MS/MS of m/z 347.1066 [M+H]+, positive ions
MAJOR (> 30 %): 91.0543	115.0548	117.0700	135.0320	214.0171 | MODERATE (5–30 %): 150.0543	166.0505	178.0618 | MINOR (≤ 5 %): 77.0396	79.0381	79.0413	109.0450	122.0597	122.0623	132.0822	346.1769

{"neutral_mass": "346.0987", "formula": "C17H18N2O4S", "diagnostic_ions": "91.0543 = benzyl/tropylium, 77.0396 = phenyl", "smiles": "COC(=O)Nc1ccc(S(=O)(=O)NCC2Cc3ccccc32)cc1", "instrument": "Bruker timsTOF Pro 2", "collision_energy": "20/40/60 eV combined", "ccs": "181.2"}
